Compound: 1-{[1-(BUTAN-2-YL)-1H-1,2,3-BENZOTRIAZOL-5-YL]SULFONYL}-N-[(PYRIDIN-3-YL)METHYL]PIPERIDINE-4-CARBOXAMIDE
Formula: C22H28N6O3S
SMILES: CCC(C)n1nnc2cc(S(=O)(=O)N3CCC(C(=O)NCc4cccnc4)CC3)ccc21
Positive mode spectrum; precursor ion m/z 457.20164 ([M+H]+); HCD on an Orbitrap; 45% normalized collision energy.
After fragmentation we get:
Tall [> 30 %]	82.06503 [C5H8N+] 109.07594 [C6H9N2+] 112.07561 [C6H10NO+] 153.99562 [C6H4NO2S+] 238.06456 [C10H12N3O2S+]
Medium [5–30 %]	84.08067 [C5H10N+] 92.04938 [C6H6N+] 146.09637 162.09132 [C10H12NO+] 183.09174 [C12H11N2+] 202.10878 211.02846 [C7H7N4O2S+] 218.12894 [C12H16N3O+] 220.14450 [C12H18N3O+] 265.07550 [C11H13N4O2S+] 267.09106 [C11H15N4O2S+] 293.07025 [C12H13N4O3S+] 321.13794 [C15H21N4O2S+] 373.13211 429.19458
